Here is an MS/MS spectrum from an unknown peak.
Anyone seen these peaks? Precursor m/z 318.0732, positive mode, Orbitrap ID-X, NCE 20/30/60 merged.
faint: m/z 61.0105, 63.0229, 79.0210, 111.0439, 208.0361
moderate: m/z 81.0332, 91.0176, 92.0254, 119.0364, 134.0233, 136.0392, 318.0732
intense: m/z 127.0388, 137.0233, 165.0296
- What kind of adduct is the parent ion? [M+H]+
- Which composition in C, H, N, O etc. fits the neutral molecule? C14H11N3O6
- Structural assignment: O=C(NN=Cc1ccc(O)c([N+](=O)[O-])c1)c1cc(O)cc(O)c1
- Which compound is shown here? Neuraminidase-IN-1
